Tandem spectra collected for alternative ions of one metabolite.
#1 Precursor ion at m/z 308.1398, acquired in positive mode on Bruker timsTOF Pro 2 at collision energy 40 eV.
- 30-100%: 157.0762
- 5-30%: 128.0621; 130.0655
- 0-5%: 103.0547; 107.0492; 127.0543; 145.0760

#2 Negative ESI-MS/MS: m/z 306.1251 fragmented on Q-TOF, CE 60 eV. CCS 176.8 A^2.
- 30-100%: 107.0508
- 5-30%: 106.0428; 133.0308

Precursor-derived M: 307.1325 from 308.1398 as [M+H]+; 307.1324 from 306.1251 as [M-H]-.
Formula	C18H17N3O2
Fragments	from the [M+H]+ precursor, 157.0762 C10H9N2+; 145.0760 C9H9N2+; 130.0655 C9H8N+
Smiles	O=C(Cc1ccccc1O)NCc1ccc(-n2cccn2)cc1
